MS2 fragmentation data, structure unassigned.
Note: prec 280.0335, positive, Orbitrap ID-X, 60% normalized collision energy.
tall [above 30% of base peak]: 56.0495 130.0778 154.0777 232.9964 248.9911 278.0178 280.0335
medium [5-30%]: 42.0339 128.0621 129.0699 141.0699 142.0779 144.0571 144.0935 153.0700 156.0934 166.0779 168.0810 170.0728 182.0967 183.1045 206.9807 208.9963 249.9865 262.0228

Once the [M+H]+ adduct is accounted for, M = 280.0335 - 1.0073 = 279.0262 Da.
The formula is C13H14BrNO (+1.2 ppm, RDBE 7).
Can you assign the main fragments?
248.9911 C12H10BrO+, loss of CH5N
232.9964 C12H10Br+, loss of CH5NO
206.9807 C10H8Br+, loss of C3H7NO
170.0728 C12H10O+, loss of CH5BrN
166.0779 C13H10+, loss of BrH5NO
154.0777 C12H10+, loss of CH5BrNO
130.0778 C10H10+, loss of C3H5BrNO
56.0495 C3H6N+, loss of C10H9BrO
42.0339 C2H4N+, loss of C11H11BrO
Here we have 6-Bromospiro[indene-2,4'-piperidin]-1(3H)-one, C13H14BrNO, whose SMILES is O=C1c2cc(Br)ccc2CC12CCNCC2.
